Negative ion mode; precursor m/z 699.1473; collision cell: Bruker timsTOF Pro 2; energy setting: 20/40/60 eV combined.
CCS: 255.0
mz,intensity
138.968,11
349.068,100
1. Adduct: [2M-H]-
2. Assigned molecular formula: C16H18N2O3S2
3. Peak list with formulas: 138.968 C6H3S2-
4. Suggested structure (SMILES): N1(C(=O)c2cc3sccc3s2)CCN(C(C(=O)O)C2CC2)CC1
